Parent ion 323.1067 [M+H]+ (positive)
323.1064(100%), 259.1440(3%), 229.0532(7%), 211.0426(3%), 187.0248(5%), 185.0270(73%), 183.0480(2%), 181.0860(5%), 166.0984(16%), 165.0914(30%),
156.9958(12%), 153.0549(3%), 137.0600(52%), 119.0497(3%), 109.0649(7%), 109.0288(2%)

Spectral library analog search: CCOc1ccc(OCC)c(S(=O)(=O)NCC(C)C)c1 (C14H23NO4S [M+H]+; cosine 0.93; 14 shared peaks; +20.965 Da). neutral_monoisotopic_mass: 322.0987. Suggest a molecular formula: C15H18N2O4S. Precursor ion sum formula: C15H19N2O4S+. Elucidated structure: CCOc1ccc(OCC)c(S(=O)(=O)Nc2ccccn2)c1. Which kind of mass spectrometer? Bruker timsTOF Pro 2. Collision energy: 20 eV. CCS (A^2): 173.4.
